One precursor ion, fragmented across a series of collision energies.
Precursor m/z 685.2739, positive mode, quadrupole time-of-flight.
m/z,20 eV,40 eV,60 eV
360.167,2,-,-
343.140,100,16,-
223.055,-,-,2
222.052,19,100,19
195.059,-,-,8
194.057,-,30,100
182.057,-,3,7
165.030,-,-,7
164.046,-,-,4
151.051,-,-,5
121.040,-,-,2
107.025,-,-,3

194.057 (C8H8N3O3+) becomes the base peak at high energy, while 343.140 (C17H19N4O4+) holds that role at low energy.
ADDUCT	[2M+H]+
FRAGMENTS	343.140 C17H19N4O4+; 194.057 C8H8N3O3+
FORMULA	C17H18N4O4
SMILES	N(C(=O)Cn1c(=O)c(C#N)cn(CCO)c1=O)c1ccccc1CC
